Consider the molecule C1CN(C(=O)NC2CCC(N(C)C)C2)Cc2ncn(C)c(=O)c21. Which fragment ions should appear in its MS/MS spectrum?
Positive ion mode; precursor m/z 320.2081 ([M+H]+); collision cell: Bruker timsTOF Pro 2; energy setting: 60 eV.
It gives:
**s [30-100%]** 80.051 92.051 112.113 137.072 149.072 192.077
**m [5-30%]** 108.045 155.118
CCS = 182.4
